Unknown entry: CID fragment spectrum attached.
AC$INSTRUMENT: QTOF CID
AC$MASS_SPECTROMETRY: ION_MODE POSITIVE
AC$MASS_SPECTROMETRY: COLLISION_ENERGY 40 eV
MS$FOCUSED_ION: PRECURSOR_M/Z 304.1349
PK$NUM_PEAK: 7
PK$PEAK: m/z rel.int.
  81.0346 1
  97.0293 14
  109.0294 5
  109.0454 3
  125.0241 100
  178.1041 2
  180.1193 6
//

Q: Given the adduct [M+H]+, what is the neutral mass? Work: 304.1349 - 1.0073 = 303.1276 Da.
35 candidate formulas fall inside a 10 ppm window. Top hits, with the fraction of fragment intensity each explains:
C17H18FNO3 +1.8 ppm, 100%
C14H19F2NO4 -1.9 ppm, 100%
C10H15F2N7O2 +6.9 ppm, 100%
C12H21N3O4S +7.7 ppm, 100%
Tie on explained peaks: C17H18FNO3 vs C14H19F2NO4. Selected C17H18FNO3 at +1.8 ppm, RDBE 9.
Top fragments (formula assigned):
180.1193 C11H15FN+, loss of C6H4O3
125.0241 C6H5O3+, loss of C11H14FN
109.0454 C7H6F+, loss of C10H13NO3; fluorobenzyl
Annotated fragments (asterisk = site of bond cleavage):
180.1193 *N1CCC(Cc2ccc(F)cc2)C1
125.0241 *Cc1occc1C(=O)O
109.0454 *Cc1ccc(F)cc1
The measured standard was 2-({3-[(4-fluorophenyl)methyl]pyrrolidin-1-yl}methyl)furan-3-carboxylic acid (C17H18FNO3), SMILES O=C(O)c1ccoc1CN1CCC(Cc2ccc(F)cc2)C1.
